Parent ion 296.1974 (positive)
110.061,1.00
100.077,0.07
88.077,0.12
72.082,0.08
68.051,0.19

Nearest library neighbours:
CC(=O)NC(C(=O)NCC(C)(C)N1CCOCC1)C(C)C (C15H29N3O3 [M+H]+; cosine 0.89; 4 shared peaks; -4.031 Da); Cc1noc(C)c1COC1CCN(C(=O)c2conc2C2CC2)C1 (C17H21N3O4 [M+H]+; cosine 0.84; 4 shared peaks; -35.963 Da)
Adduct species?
[M+H]+
Chemical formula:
C15H25N3O3
Which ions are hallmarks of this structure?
100.077 = methylene-morpholinium; 72.082 = valine immonium
Annotated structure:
Cc1noc(C)c1CNC(C(=O)N1CCOCC1)C(C)C
Compound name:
2-{[(3,5-dimethyl-1,2-oxazol-4-yl)methyl]amino}-3-methyl-1-(morpholin-4-yl)butan-1-one
Instrument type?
Bruker timsTOF Pro 2
Energy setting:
40 eV
Collision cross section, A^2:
169.0
